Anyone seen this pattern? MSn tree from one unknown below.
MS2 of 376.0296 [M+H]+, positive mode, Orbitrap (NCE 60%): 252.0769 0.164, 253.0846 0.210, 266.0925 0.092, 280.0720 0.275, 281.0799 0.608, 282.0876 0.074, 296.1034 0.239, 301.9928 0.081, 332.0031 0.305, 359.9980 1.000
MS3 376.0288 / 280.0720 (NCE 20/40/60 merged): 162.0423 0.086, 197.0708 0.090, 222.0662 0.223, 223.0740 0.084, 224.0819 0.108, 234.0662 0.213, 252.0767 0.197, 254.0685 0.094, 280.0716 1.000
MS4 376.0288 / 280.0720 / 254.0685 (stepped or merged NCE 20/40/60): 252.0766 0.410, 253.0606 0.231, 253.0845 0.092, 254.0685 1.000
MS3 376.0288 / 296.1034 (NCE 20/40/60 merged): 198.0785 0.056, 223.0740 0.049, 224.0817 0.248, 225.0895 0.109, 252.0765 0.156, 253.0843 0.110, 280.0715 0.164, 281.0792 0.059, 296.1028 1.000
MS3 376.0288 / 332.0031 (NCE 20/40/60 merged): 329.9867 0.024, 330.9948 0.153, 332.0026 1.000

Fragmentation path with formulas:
C16H15BrN3O3+, minus CH5Br gives C15H10N3O3+, minus CN gives C14H10N2O3+
C16H15BrN3O3+, minus BrH gives C16H14N3O3+
C16H15BrN3O3+, minus C2H4O gives C14H11BrN3O2+
Formula	C16H14BrN3O3
Smiles	COc1cc2ncnc(Nc3ccc(O)c(Br)c3)c2cc1OC
Name	WHI-P154
